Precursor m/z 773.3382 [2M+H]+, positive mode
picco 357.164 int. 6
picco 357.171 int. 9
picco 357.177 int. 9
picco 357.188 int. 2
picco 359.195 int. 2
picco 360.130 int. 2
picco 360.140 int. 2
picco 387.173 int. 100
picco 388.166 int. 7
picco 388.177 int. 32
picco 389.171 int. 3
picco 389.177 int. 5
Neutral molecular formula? C21H23FN2O4
RDBE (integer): 11
MS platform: Bruker timsTOF Pro 2
Which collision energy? 20 eV
CCS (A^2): 278.0
